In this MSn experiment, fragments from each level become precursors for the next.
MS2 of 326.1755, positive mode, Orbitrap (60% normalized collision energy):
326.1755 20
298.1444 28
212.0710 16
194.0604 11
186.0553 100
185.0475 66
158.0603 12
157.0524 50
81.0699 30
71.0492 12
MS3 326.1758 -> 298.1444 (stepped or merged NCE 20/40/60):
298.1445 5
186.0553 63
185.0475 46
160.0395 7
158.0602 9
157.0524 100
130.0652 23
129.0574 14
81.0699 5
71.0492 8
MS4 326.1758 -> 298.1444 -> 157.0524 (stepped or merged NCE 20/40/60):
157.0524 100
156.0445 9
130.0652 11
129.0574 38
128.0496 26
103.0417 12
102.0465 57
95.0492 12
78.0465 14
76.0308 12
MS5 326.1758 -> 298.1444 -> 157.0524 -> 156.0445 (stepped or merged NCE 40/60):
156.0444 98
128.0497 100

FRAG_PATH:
C20H24NO3+ -(C2H4)-> C18H20NO3+ -(C8H13O2)-> C10H7NO+ -(H)-> C10H6NO+
ADDUCT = [M+H]+
FORMULA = C20H23NO3
SMILES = COC1CCC(C(=O)c2ccc3nc4c(cc3c2)CCCO4)CC1
